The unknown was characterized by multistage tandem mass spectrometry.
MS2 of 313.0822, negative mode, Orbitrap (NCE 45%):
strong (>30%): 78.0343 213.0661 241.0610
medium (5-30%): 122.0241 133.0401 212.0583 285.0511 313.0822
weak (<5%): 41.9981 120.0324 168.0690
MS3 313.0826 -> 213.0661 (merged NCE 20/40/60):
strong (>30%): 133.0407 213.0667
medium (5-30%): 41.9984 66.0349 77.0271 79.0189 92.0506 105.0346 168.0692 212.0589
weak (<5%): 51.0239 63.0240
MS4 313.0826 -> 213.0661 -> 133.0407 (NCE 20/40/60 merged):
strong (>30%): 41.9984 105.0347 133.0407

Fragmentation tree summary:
C16H13N2O5- -(C4H4O3)-> C12H9N2O2-
What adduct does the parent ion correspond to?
[M-H]-
Based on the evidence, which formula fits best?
C16H14N2O5
Structure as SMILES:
CCOC(=O)c1c(C)c(=O)oc2c1c(=O)[nH]n2-c1ccccc1
